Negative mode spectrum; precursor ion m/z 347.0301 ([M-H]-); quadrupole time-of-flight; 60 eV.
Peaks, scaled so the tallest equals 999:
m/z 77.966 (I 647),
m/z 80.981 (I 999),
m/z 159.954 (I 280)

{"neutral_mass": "348.0369", "candidate_formulas": "C13H17ClN2O3S2 (+1.3 ppm), C12H13ClF4O5 (-4.0 ppm), C12H12ClF2N4O2P (+5.5 ppm), C14H18ClO4PS (+6.3 ppm); 139 CHNOPSFCl formulas within 10 ppm", "formula": "C13H17ClN2O3S2", "fragments": "159.954 C4H2NO2S2-, 80.981 C4HS-, 77.966 NO2S-", "smiles": "NS(=O)(=O)c1sc(Cl)cc1C(=O)NCCC1=CCCCC1", "name": "5-chloro-N-[2-(cyclohex-1-en-1-yl)ethyl]-2-sulfamoylthiophene-3-carboxamide"}
